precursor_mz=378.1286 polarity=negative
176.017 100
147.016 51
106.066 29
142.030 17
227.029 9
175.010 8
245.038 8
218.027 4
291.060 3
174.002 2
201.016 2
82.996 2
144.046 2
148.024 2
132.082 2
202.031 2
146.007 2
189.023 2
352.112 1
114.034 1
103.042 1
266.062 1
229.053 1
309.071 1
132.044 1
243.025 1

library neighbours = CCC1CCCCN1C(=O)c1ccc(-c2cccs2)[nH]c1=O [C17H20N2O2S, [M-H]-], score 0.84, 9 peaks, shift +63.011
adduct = [M-H]-
candidate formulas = C21H21N3O2S (+1.1 ppm), C11H22FN9OS2 (-3.7 ppm), C14H26N3O5PS (+7.4 ppm), C17H17N9S (+8.2 ppm); 114 CHNOPSFCl formulas within 10 ppm
formula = C21H21N3O2S
fragments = 176.017 C9H6NOS-, 147.016 C8H5NS-, 106.066 C7H8N-
rdbe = 13
smiles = Cc1cccc(N2CCN(C(=O)c3ccc(-c4cccs4)[nH]c3=O)CC2)c1
name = 3-[4-(3-methylphenyl)piperazine-1-carbonyl]-6-(thiophen-2-yl)-1,2-dihydropyridin-2-one
instrument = Bruker timsTOF Pro 2
collision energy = 60 eV
ccs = 202.6
